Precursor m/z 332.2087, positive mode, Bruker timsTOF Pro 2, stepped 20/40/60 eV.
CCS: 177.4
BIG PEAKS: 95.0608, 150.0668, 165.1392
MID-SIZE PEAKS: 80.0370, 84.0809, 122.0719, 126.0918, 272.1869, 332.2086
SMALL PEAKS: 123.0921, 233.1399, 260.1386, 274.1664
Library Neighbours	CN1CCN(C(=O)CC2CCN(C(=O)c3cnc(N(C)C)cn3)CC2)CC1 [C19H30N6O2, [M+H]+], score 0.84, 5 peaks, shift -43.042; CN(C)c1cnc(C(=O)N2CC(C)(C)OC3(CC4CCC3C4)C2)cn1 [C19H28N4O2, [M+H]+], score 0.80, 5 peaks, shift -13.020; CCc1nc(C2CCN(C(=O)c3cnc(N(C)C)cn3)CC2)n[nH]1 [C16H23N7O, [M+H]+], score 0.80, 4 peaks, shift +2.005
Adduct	[M+H]+
Neutral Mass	331.2008
Formula	C17H25N5O2
Smiles	CC(=O)N(CC1CCCN1C(=O)c1cnc(N(C)C)cn1)C1CC1
